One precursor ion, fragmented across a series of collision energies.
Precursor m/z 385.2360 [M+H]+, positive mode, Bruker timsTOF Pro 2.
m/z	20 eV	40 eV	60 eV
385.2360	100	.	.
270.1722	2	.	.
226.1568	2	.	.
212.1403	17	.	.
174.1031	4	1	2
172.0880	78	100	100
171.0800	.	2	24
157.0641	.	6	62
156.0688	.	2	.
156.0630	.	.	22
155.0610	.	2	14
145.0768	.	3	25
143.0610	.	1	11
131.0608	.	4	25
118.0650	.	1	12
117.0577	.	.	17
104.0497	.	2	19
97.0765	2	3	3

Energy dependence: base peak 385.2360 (C20H29N6O2+) at low CE -> 172.0880 (C10H10N3+) at high CE.
Fragments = 212.1403 C10H18N3O2+, 172.0880 C10H10N3+, 155.0610 C10H7N2+, 145.0768 C9H9N2+, 143.0610 C9H7N2+, 131.0608 C8H7N2+
Formula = C20H28N6O2
Smiles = Cn1cc(CN2CCN(CC(=O)N3CCOCC3)CC2)c(-c2ccncc2)n1
